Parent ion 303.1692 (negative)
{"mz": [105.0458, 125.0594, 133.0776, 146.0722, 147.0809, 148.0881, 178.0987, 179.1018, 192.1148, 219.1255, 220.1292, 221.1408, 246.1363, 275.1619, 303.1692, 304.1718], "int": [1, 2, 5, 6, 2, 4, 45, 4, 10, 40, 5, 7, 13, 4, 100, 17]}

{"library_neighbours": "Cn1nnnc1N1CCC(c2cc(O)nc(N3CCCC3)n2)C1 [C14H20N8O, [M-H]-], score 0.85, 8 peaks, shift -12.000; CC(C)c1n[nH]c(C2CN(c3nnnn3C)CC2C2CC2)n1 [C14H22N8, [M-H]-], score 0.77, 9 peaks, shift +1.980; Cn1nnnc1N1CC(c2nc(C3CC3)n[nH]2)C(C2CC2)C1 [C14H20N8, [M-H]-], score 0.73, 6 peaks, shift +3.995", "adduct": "[M-H]-", "candidate_formulas": "C13H20N8O (+1.5 ppm), C11H25N6O2P (-3.9 ppm), C15H29ClN2S (+8.1 ppm), C10H24N8OS (-9.5 ppm); 15 CHNOPSFCl formulas within 10 ppm", "formula": "C13H20N8O", "precursor_ion": "C13H19N8O-", "smiles": "O(C)Cc1n[nH]c(C2CN(c3nnnn3C)CC2C2CC2)n1", "instrument": "Bruker timsTOF Pro 2", "collision_energy": "20/40/60 eV combined", "ccs": "176.3"}
